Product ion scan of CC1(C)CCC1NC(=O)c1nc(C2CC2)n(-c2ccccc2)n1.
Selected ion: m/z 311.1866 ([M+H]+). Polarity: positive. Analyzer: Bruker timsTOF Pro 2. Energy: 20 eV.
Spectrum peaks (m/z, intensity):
faint [0-5%]: 83.0861 [C6H11+] | moderate [5-30%]: 212.0828 [C12H10N3O+] | intense [30-100%]: 311.1874 [C18H23N4O+] 229.1091 [C12H13N4O+]
Collision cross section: 184.6
